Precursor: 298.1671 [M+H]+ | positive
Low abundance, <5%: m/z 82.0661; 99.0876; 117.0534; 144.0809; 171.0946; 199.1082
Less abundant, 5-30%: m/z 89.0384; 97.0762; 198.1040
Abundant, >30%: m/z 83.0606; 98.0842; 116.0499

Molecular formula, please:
C16H19N5O
Can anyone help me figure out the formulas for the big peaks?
116.0499 C8H6N+; 98.0842 C5H10N2+; 97.0762 C5H9N2+; 89.0384 C7H5+; 83.0606 C4H7N2+
Please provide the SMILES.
Cc1noc(C2CN(Cc3ccccc3C#N)CCN2C)n1
MS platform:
Bruker timsTOF Pro 2
Which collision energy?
60 eV
Collision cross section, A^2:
166.2
